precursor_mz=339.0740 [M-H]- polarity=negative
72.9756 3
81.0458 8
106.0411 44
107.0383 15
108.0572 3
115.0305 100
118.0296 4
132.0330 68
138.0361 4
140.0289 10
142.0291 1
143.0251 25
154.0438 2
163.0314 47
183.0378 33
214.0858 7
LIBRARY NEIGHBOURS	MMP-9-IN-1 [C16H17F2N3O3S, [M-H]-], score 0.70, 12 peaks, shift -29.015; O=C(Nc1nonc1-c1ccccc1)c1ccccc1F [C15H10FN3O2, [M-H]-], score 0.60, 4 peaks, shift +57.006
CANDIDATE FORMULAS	C14H14F2N4O2S (+2.1 ppm), C13H19Cl2F5 (+8.5 ppm), C14H11F3N4O3 (+8.7 ppm); 100 CHNOPSFCl formulas within 10 ppm
FORMULA	C14H14F2N4O2S
SMILES	Cc1cc(N)nc(SCC(=O)Nc2ccc(OC(F)F)cc2)n1
INSTRUMENT	Bruker timsTOF Pro 2
COLLISION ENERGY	60 eV
CCS	176.2
